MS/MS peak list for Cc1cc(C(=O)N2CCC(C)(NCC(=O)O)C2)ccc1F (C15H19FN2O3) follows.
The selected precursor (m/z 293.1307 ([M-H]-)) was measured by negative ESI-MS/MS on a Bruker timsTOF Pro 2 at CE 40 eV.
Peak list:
m/z: 80.0513 109.0461 151.0534 152.0503 152.0537 189.0705 190.0654 191.0711 216.0833 218.1003 220.1123 248.0940 293.1283
Height: 39 1000 26 198 160 44 27 43 56 323 56 22 90
assignment: - [C7H6F-] - - [C8H7FNO-] - - - [C13H11FNO-] [C13H13FNO-] - - -
Ion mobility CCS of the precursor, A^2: 168.4
